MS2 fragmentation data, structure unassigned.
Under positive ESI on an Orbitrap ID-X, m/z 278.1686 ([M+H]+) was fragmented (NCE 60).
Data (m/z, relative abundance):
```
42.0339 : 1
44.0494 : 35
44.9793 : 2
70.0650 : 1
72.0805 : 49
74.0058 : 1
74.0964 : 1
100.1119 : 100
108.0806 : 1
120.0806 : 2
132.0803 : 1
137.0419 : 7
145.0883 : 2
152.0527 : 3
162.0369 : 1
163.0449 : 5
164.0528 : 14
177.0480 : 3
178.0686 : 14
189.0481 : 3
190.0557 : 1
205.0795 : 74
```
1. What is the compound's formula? C15H23N3S
2. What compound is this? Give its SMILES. CCN(CC)CCNc1nc2c(C)ccc(C)c2s1
